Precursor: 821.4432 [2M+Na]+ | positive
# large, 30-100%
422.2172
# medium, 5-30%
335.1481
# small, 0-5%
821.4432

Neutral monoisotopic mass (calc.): 399.2270. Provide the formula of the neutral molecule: C21H29N5O3. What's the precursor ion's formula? C42H58N10NaO6+. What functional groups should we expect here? amide; alcohol; urea; benzene ring; piperidine; pyrazole. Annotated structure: CN(C)C(=O)CC1(O)CCCN(C(=O)NCc2cn(-c3ccccc3)nc2C)C1. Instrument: Bruker timsTOF Pro 2. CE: stepped 20/40/60 eV. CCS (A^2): 268.5.
